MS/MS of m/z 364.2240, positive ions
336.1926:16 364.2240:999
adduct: [M+H]+
candidate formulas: C12H29N9O2S (+0.6 ppm), C20H25N7 (-1.2 ppm), C19H35ClFNS (+1.2 ppm), C19H29N3O4 (+2.5 ppm); 14 CHNOPSFCl formulas within 5 ppm
formula: C20H25N7
smiles: c1cc(CN2CCCN(c3ccc4nnc(C5CCC5)n4n3)CC2)ccn1
instrument: Orbitrap ID-X
collision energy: 20% (normalized)
